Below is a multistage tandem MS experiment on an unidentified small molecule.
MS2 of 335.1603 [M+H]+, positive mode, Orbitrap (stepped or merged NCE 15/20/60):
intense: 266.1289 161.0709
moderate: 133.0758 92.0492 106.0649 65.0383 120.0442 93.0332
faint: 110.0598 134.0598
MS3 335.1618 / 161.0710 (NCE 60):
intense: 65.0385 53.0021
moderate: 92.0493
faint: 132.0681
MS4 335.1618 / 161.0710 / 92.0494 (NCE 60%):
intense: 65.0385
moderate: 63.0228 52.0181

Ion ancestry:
C18H19N6O+, minus C9H10N4 gives C9H9N2O+, minus C3H3NO gives C6H6N+
{"formula": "C18H18N6O", "smiles": "Cc1ncc(C(=O)Nc2ccc(Cn3cncn3)cc2)c(C2CC2)n1"}
